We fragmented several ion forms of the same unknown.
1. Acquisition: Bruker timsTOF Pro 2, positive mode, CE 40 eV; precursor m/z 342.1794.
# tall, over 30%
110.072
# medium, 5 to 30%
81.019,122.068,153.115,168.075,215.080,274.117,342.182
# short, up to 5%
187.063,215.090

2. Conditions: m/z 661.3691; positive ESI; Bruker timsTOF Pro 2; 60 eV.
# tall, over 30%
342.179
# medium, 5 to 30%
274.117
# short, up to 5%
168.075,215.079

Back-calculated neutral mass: 319.1902 from 342.1794 as [M+Na]+, 319.1899 from 661.3691 as [2M+Na]+.
Question: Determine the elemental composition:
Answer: C17H25N3O3
Question: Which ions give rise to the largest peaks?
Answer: from the [M+Na]+ precursor, 274.117 C12H17N3NaO3+, 215.080 C12H11N2O2+, 168.075 C5H11N3NaO2+, 122.068 C4H9N3Na+, 110.072 C5H8N3+
Question: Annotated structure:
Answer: CN(CC(N)=O)CC(=O)NCc1ccccc1OC1CCCC1
